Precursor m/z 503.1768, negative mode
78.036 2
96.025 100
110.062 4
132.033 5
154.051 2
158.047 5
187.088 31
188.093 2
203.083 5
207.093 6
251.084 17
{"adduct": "[2M-H]-", "formula": "C12H13FN2O3", "fragments": "251.084 C12H12FN2O3-, 187.088 C11H11N2O-, 96.025 C5H3FN-", "smiles": "O=C(NC1(C(=O)O)CCCC1)c1ccncc1F", "instrument": "Bruker timsTOF Pro 2", "collision_energy": "60 eV"}
